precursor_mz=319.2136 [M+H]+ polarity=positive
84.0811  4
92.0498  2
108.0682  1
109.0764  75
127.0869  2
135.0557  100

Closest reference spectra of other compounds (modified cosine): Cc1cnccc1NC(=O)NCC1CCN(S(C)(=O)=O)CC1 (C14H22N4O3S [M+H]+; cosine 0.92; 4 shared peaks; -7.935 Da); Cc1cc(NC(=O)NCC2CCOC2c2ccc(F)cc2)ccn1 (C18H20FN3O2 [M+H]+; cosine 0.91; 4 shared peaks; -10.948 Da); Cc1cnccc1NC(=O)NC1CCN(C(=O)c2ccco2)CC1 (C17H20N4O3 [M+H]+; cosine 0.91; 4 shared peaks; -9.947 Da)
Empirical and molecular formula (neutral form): C17H26N4O2
Main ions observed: 135.0557 C7H7N2O+, 109.0764 C6H9N2+, 84.0811 C5H10N+
Diagnostic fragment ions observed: 84.0811 = tetrahydropyridinium (piperidine type)
Substructures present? amide, urea, pyridine, piperidine
Which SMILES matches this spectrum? Cc1cc(NC(=O)NC2CCN(C(=O)CC(C)C)CC2)ccn1
Which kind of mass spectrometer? Bruker timsTOF Pro 2
Collision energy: 40 eV
CCS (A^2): 182.7
